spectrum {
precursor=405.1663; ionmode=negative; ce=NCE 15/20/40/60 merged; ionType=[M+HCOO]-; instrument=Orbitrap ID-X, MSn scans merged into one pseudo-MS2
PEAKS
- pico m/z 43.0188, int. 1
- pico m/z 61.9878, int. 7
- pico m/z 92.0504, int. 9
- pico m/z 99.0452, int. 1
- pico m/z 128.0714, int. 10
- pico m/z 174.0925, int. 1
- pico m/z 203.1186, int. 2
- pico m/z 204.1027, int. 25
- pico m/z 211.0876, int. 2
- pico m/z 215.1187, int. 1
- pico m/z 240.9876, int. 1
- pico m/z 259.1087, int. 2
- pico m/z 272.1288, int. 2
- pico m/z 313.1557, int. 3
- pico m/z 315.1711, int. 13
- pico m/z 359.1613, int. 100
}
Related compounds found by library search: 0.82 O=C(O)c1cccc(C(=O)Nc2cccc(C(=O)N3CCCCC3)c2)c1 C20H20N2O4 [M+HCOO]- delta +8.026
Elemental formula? C19H24N2O5
Major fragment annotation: 359.1613 C19H23N2O5-, 315.1711 C18H23N2O3-, 204.1027 C12H14NO2-, 128.0714 C6H10NO2-, 92.0504 C6H6N-
Elucidated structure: O=C(O)C1CCN(C(=O)c2ccc(NC(=O)C3CCCOC3)cc2)CC1
